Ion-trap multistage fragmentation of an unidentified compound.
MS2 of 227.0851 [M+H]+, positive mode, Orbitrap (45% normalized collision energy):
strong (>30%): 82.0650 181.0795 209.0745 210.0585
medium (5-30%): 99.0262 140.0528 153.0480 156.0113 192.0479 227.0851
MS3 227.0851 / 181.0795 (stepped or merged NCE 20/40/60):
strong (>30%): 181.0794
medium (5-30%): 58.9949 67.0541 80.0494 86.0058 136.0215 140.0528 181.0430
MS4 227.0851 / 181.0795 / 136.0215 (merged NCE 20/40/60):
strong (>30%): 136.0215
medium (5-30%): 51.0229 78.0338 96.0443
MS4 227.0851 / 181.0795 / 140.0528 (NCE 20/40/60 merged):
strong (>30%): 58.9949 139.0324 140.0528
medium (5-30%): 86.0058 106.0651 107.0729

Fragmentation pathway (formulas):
C10H15N2O2S+, minus CH2O2 gives C9H13N2S+, minus C2H7N gives C7H6NS+
C10H15N2O2S+, minus CH2O2 gives C9H13N2S+, minus C2H3N gives C7H10NS+
Which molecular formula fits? C10H14N2O2S. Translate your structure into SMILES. O=C(O)c1csc(CC2CCNCC2)n1.
